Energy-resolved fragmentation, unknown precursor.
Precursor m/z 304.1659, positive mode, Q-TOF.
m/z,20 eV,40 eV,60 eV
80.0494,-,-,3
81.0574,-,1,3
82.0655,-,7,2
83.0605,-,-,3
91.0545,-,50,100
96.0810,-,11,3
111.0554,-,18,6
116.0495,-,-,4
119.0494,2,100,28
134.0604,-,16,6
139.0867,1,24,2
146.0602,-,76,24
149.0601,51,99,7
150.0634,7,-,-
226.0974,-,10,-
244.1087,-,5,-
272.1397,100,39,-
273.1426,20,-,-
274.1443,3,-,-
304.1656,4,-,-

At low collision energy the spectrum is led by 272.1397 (C15H18N3O2+); at high energy, 91.0545 (C7H7+) takes over.
{"adduct": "[M+H]+", "fragments": "272.1397 C15H18N3O2+; 149.0601 C9H9O2+; 146.0602 C9H8NO+; 139.0867 C7H11N2O+; 134.0604 C8H8NO+; 119.0494 C8H7O+; 111.0554 C5H7N2O+; 96.0810 C6H10N+", "formula": "C16H21N3O3", "smiles": "COCc1ccccc1C(=O)N1CCC2C(C1)NC(=O)N2C", "name": "(3aR,7aS)-5-[2-(methoxymethyl)benzoyl]-1-methyl-octahydro-1H-imidazo[4,5-c]pyridin-2-one"}
